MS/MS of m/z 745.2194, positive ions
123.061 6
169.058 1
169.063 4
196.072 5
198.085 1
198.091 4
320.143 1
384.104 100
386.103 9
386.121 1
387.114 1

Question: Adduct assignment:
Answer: [2M+Na]+
Question: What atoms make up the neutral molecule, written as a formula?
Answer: C19H20FNO3S
Question: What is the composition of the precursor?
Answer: C38H40F2N2NaO6S2+
Question: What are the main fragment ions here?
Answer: 196.072 C11H11NNaO+, 123.061 C8H8F+
Question: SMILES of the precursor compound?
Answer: Cc1ccc(CS(=O)(=O)N2CCC3(C2)OCc2ccccc23)c(F)c1
Question: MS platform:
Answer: Bruker timsTOF Pro 2
Question: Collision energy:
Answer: 60 eV
Question: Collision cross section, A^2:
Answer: 265.4
